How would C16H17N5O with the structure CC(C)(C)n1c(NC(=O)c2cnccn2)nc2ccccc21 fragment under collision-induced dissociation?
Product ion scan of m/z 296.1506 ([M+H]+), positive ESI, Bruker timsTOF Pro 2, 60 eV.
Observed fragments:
222.0779 2
160.0510 100
132.0562 30
117.0452 6
105.0450 11
92.0499 5
90.0345 4
81.0453 16
79.0298 27
Ion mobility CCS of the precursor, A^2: 165.5
